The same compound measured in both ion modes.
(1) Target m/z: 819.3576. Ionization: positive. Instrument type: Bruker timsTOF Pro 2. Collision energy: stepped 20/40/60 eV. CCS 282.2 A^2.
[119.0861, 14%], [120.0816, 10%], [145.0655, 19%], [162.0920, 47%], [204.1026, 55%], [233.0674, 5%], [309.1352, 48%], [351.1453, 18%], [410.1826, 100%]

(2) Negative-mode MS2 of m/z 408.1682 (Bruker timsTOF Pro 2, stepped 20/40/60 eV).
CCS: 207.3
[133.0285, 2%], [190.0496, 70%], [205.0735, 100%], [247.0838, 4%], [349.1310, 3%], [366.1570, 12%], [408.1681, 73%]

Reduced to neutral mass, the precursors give 409.1752 from 819.3576 as [2M+H]+, 409.1755 from 408.1682 as [M-H]-.
Question: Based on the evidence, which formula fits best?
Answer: C21H23N5O4
Question: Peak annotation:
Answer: from the [2M+H]+ precursor, 410.1826 C21H24N5O4+, 309.1352 C17H17N4O2+, 204.1026 C12H14NO2+, 162.0920 C10H12NO+, 145.0655 C10H9O+
Question: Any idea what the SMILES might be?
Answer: n1(C)c(=O)n(C)c(=O)c2cc(NC(=O)CC(NC(C)=O)c3ccc(C)cc3)cnc21
